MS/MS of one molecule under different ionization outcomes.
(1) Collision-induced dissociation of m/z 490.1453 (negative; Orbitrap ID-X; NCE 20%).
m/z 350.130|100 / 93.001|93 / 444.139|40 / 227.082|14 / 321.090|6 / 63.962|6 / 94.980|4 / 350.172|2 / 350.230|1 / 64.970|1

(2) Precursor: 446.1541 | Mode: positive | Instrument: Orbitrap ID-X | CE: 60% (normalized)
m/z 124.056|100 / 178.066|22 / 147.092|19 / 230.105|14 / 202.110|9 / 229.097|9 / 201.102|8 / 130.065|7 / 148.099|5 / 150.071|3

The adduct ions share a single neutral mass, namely 445.1471 from 490.1453 as [M+HCOO]-; 445.1468 from 446.1541 as [M+H]+.
Question: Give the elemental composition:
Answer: C22H24FN3O4S
Question: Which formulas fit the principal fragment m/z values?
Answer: from the [M+HCOO]- precursor, 444.139 C22H23FN3O4S-; 321.090 C15H17N2O4S-; 227.082 C13H11N2O2-; 93.001 C2H5O2S-; 63.962 O2S-
Question: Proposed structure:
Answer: CCS(=O)(=O)N1CCCc2cc(NC(=O)C3CC(=O)N(c4ccc(F)cc4)C3)ccc21
